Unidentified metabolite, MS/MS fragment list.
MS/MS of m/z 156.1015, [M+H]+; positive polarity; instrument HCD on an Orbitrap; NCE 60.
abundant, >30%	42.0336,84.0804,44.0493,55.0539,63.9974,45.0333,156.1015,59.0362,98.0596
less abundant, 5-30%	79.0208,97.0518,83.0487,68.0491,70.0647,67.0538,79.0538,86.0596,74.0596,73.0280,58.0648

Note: [M+H]+ assumed; M = 156.1015 - 1.0073 = 155.0942 Da.
The 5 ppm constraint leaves C8H13NO2 alone (-2.6 ppm, RDBE 3).
Reading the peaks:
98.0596 C5H8NO+, loss of C3H6O
97.0518 C5H7NO+, loss of C3H7O
84.0804 C5H10N+, loss of C3H4O2; tetrahydropyridinium (piperidine type)
55.0539 C4H7+, loss of C4H7NO2
45.0333 C2H5O+, loss of C6H9NO
44.0493 C2H6N+, loss of C6H8O2
42.0336 C2H4N+, loss of C6H10O2
Verdict: Scopine, formula C8H13NO2, SMILES CN1C2CC(O)CC1C1OC12.
State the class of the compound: Oxazinanes / Morpholines
Name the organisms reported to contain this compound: Datura stramonium, Anthocercis myosotidea
